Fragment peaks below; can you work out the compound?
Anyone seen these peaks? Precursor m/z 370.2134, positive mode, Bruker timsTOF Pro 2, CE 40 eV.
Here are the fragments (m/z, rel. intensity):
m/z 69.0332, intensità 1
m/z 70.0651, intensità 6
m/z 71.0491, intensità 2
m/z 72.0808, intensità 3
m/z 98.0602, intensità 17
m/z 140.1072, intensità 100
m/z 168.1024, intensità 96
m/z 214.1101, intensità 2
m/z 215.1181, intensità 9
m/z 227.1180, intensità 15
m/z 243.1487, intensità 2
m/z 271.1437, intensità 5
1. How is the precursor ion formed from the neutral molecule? [M+H]+
2. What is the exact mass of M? 369.2052
3. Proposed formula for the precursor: C21H28N3O3+
4. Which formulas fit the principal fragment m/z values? 271.1437 C16H19N2O2+; 227.1180 C14H15N2O+; 215.1181 C13H15N2O+; 168.1024 C9H14NO2+; 140.1072 C8H14NO+; 98.0602 C5H8NO+; 72.0808 C4H10N+; 70.0651 C4H8N+
5. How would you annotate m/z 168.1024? C9H14NO2+
6. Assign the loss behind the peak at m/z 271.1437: C5H9NO
7. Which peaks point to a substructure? 70.0651 = pyrrolinium (proline/pyrrolidine immonium)
8. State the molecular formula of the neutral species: C21H27N3O3
9. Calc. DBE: 10
10. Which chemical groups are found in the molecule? amide; aniline nitrogen; benzene ring; pyrrolidine
11. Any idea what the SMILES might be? O=C(C1CCC(C(=O)N2CCN(C3CC3)c3ccccc32)O1)N1CCCC1
